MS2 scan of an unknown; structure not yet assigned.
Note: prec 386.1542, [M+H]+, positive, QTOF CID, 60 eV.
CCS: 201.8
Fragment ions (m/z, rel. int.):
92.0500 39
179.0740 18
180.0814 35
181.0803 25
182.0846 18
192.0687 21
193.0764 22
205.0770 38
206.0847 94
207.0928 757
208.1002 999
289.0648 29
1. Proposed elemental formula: C20H23N3O3S
2. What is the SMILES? Cc1cccn2cc(-c3cccc(S(=O)(=O)N4CC(C)OC(C)C4)c3)nc12
